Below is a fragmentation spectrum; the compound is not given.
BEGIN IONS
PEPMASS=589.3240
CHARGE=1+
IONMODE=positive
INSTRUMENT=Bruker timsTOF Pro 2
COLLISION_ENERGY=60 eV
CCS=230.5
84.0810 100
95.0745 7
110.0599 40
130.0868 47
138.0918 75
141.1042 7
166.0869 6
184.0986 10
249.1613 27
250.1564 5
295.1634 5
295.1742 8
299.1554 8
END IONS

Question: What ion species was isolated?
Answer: [2M+H]+
Question: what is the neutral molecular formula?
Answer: C15H22N2O4
Question: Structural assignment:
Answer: Cc1noc(C)c1CC(C)C(=O)NC1(C(=O)O)CCCC1
Question: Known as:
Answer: 1-[3-(3,5-dimethyl-1,2-oxazol-4-yl)-2-methylpropanamido]cyclopentane-1-carboxylic acid
